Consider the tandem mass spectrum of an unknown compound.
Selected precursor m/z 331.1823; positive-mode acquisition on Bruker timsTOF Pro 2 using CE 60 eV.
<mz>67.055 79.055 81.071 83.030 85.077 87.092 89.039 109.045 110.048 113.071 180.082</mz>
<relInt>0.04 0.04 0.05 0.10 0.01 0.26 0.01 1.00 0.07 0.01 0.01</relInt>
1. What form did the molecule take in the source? [M+H]+
2. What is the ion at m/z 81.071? C6H9+
3. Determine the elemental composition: C19H23FN2O2
4. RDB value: 9
5. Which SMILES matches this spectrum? O=C(Cc1ccccc1F)N1CCN(C(=O)CC2C=CCC2)CC1
